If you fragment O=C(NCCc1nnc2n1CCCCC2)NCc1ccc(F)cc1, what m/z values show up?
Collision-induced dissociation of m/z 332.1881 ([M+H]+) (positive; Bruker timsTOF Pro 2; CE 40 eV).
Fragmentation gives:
strong (>30%): 164.1184 [C9H14N3+] 207.1243 [C10H15N4O+]
medium (5-30%): 136.0396 [C5H4N4O+] 152.1183 [C8H14N3+] 181.1452 [C9H17N4+]
weak (<5%): 122.0714 [C6H8N3+]
Collision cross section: 182.1
